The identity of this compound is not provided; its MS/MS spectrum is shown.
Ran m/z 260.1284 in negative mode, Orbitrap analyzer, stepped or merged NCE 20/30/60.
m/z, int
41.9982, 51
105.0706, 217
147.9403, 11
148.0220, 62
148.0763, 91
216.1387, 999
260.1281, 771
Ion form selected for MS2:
[M-H]-
Predicted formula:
C15H19NO3
Please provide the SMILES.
Cc1cccc(C)c1C(=O)N1CCCC(C(=O)O)C1
